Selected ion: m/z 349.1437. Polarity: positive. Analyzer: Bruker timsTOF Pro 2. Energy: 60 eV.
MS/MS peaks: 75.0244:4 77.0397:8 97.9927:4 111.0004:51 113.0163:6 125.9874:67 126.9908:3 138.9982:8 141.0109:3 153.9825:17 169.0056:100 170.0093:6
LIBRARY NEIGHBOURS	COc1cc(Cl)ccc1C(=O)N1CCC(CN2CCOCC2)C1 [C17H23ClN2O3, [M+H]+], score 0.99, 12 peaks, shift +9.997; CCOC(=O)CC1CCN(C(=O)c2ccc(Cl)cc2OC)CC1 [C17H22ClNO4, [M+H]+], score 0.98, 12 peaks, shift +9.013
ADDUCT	[M+H]+
CANDIDATE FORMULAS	C17H21ClN4O2 (+3.2 ppm), C13H19F3N6S (+5.8 ppm), C10H17F5N6O2 (+8.9 ppm), C13H23F3O7 (-9.1 ppm); 82 CHNOPSFCl formulas within 10 ppm
FORMULA	C17H21ClN4O2
PRECURSOR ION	C17H22ClN4O2+
DIAGNOSTIC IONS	77.0397 = phenyl
SMILES	CCn1cnnc1C1CCN(C(=O)c2ccc(Cl)cc2OC)CC1
